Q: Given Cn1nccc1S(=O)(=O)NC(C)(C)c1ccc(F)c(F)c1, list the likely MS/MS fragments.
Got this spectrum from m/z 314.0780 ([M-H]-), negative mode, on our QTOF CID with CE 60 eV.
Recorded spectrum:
81.0448	100	C4H5N2-
93.0137	61
113.0202	53	C6H3F2-
73.0075	21	C6H-
145.0075	13	C4H5N2O2S-
77.9641	10	NO2S-
160.0183	4	C4H6N3O2S-
93.0442	3
78.9719	3	HNO2S-
Collision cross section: 174.0
